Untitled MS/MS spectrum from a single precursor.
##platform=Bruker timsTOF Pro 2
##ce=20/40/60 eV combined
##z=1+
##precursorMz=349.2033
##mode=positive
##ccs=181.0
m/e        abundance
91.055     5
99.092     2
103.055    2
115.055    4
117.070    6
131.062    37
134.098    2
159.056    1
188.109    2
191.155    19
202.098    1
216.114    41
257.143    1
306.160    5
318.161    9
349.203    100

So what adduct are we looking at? [M+H]+. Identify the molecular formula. C21H24N4O. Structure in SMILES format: CN1CCN(C(=O)Cc2ccc3cn[nH]c3c2)CC1Cc1ccccc1.
